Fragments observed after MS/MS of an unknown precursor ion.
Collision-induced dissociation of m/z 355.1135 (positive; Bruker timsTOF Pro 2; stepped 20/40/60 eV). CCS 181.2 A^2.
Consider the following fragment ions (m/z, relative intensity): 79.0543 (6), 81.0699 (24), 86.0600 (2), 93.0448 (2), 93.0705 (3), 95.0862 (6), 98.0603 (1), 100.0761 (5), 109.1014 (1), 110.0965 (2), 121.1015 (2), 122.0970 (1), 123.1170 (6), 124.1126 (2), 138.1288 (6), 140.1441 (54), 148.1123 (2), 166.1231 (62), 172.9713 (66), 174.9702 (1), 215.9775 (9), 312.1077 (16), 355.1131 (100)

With [M+H]+ as the ion type, we get M = 355.1135 - 1.0073 = 354.1062.
The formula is C15H23BrN4O (+2.0 ppm, RDBE 6).
Key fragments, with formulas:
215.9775 C6H7BrN3O+, loss of C9H17N
172.9713 C5H6BrN2+, loss of C10H18N2O
166.1231 C10H16NO+, loss of C5H8BrN3
140.1441 C9H18N+, loss of C6H6BrN3O
81.0699 C6H9+, loss of C9H15BrN4O
Correct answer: Cn1cc(Br)c(CNC(=O)N2CCC(C3CCCC3)C2)n1 with formula C15H23BrN4O
